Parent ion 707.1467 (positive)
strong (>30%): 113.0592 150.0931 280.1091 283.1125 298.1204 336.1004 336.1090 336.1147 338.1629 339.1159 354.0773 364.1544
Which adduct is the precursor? [2M+H]+
State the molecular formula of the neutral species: C14H15N3O6S
Give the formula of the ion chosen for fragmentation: C28H31N6O12S2+
Which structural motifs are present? carboxylic acid, sulfonamide, benzene ring, pyrazole
Can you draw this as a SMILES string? O1CCCOc2cc(S(=O)(=O)Nc3cnn(C)c3C(=O)O)ccc21
Instrument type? Bruker timsTOF Pro 2
CE: 40 eV
Collision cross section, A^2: 250.0
